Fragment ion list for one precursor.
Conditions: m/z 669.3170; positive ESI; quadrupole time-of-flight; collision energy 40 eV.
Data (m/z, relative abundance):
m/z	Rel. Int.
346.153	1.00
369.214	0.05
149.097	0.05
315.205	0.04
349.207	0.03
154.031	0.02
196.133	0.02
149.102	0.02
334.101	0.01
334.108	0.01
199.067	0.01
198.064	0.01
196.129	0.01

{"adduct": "[2M+Na]+", "formula": "C19H21N3O2", "groups": "amide; methoxy; benzene ring; pyrazole", "smiles": "COc1ccc(C(C)NC(=O)Cn2cc3ccccc3n2)cc1C"}
